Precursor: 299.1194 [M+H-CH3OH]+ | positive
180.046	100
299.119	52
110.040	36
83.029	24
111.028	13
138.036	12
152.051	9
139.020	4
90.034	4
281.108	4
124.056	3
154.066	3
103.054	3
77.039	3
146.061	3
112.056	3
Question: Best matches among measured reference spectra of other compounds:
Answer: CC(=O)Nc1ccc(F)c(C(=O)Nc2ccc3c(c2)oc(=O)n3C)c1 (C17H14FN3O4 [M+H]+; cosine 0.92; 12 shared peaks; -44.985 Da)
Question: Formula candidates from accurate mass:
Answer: C18H19FN2O3 (+1.1 ppm), C13H22F4N2OS (-1.7 ppm), C18H19F5 (-7.1 ppm), C16H19ClN6 (+7.2 ppm); 59 CHNOPSFCl formulas within 10 ppm
Question: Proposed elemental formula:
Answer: C18H19FN2O3
Question: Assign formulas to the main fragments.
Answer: 180.046 C9H7FNO2+, 138.036 C7H5FNO+, 110.040 C6H5FN+
Question: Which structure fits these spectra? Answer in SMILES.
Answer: O(C)C(C)c1cccc(NC(=O)c2cc(NC(C)=O)ccc2F)c1
Question: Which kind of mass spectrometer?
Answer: Bruker timsTOF Pro 2
Question: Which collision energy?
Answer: stepped 20/40/60 eV
Question: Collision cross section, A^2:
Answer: 172.2
